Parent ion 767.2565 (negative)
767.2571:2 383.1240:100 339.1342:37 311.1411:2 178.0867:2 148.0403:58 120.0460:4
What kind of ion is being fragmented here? [2M-H]-
Empirical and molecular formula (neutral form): C20H20N2O6
Formula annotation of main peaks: 383.1240 C20H19N2O6-, 339.1342 C19H19N2O4-, 148.0403 C8H6NO2-, 120.0460 C7H6NO-
Which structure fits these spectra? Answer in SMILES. COc1ccc(CNC(=O)CCN2C(=O)COc3ccccc32)cc1C(=O)O
Instrument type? Bruker timsTOF Pro 2
Which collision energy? stepped 20/40/60 eV
Collision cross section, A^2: 256.8
